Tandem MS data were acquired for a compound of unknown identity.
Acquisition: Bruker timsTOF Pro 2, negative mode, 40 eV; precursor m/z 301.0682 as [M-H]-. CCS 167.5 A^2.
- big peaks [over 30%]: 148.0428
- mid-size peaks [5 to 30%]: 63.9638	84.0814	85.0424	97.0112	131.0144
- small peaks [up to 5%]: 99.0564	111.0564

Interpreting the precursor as [M-H]- gives M = 301.0682 + 1.0073, i.e. 302.0755 Da.
Accurate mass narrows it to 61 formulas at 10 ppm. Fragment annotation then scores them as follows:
C12H18N2O3S2 -1.4 ppm, 100%
C9H16F2N2O5S +2.2 ppm, 100%
C9H19FN2O4S2 -5.1 ppm, 100%
C7H13F3N6O2S -6.0 ppm, 100%
C12H15FN2O4S +6.0 ppm, 100%
Coverage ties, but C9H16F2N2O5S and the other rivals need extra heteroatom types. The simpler C12H18N2O3S2 is right (-1.4 ppm; RDBE 5).
Explaining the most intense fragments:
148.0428 C5H10NO2S-, loss of C7H7NOS
99.0564 C4H7N2O-, loss of C8H10O2S2
97.0112 C5H5S-, loss of C7H12N2O3S
85.0424 C3H5N2O-, loss of C9H12O2S2
84.0814 C5H10N-, loss of C7H7NO3S2
63.9638 O2S-, loss of C12H17N2OS
Fragment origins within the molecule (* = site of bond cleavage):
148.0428 *N1CCS(=O)(=O)CC1C
97.0112 *Cc1cccs1
Pretty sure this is 3-methyl-1,1-dioxo-N-[2-(thiophen-2-yl)ethyl]-1lambda6-thiomorpholine-4-carboxamide, C12H18N2O3S2, SMILES CC1CS(=O)(=O)CCN1C(=O)NCCc1cccs1.
